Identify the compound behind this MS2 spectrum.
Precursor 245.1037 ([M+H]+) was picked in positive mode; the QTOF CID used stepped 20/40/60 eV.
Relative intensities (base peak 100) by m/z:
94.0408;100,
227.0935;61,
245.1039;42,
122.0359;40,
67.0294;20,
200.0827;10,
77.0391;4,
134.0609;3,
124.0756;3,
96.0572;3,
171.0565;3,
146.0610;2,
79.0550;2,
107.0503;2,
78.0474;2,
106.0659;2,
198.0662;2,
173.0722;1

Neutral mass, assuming [M+H]+: 245.1037 - 1.0073 = 244.0964 Da.
10 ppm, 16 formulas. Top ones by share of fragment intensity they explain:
C12H12N4O2 +1.6 ppm, 100%
C9H13FN4O3 -3.1 ppm, 99%
C10H17N2O3P -5.1 ppm, 97%
C11H16O6 +7.1 ppm, 82%
The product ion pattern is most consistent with C12H12N4O2 (mass error +1.6 ppm, RDBE 9).
Working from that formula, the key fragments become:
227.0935 C12H11N4O+, loss of water (H2O)
200.0827 C11H10N3O+, loss of formamide (or NH3 + CO) (CH3NO)
122.0359 C5H4N3O+, loss of C7H9NO
94.0408 C4H4N3+, loss of C8H9NO2
77.0391 C6H5+, loss of C6H8N4O2; phenyl
Solution: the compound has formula C12H12N4O2 and SMILES Cc1ccc(NC(=O)c2nccnc2N)c(O)c1.
